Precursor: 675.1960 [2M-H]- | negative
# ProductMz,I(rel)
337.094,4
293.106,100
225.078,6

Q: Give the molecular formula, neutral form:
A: C17H14N4O4
Q: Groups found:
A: carboxylic acid; amide; benzene ring; furan
Q: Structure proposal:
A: O=C(O)c1ccc(C(=O)Nc2cccc(-c3nc(C4CC4)n[nH]3)c2)o1
Q: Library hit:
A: 5-{[3-(3-cyclopropyl-1H-1,2,4-triazol-5-yl)phenyl]carbamoyl}furan-2-carboxylic acid
Q: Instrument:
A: Bruker timsTOF Pro 2
Q: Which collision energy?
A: 40 eV
Q: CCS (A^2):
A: 269.2
